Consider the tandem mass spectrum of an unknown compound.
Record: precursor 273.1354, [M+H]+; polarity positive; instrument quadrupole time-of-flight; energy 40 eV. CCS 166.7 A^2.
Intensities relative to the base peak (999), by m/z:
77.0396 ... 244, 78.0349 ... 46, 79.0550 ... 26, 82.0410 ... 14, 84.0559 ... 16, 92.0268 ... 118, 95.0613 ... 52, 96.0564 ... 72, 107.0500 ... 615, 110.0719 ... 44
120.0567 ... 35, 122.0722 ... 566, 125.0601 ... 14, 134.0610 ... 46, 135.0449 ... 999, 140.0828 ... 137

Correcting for [M+H]+, the parent compound comes out at 273.1354 - 1.0073 = 272.1281 Da.
The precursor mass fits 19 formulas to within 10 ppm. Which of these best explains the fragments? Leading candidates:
C11H17FN4O3 -1.3 ppm, 100%
C14H16N4O2 +2.9 ppm, 100%
C12H21N2O3P -3.1 ppm, 100%
C9H22FN2O4P -7.3 ppm, 100%
C11H20N4O2S -9.5 ppm, 100%
Equal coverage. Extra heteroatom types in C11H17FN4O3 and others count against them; C14H16N4O2 stands (+2.9 ppm, RDBE 9).
Consistent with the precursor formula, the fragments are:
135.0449 C8H7O2+, loss of C6H10N4; methylenedioxybenzyl or methoxybenzoyl
122.0722 C6H8N3+, loss of C8H9NO2
107.0500 C7H7O+, loss of C7H10N4O
96.0564 C4H6N3+, loss of C10H11NO2
77.0396 C6H5+, loss of C8H12N4O2; phenyl
Which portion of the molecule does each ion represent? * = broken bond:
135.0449 *C(=O)c1cccc(OC)c1
122.0722 *C1CCc2ncnn2C1
107.0500 *c1cccc(OC)c1
77.0396 *c1cccc(*)c1
Match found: C14H16N4O2 / C1CC(NC(=O)c2cccc(OC)c2)Cn2ncnc21
